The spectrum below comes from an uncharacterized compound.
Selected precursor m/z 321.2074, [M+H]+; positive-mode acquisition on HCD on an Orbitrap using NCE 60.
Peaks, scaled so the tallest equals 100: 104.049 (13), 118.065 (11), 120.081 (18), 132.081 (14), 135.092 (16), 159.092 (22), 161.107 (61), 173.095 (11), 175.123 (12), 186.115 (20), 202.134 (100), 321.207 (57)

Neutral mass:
320.2001
Best-matching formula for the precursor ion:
C20H25N4+
Base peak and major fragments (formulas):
202.134 C12H16N3+, 161.107 C10H13N2+, 159.092 C10H11N2+
Formula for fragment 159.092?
C10H11N2+
Product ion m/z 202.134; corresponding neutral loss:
C8H9N
Molecular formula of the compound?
C20H24N4
From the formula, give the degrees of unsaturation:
11
Functional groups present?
aniline nitrogen; benzene ring; piperazine; pyrimidine
SMILES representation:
c1ccc(N2CCN(c3nc(C4CC4)nc4c3CCC4)CC2)cc1
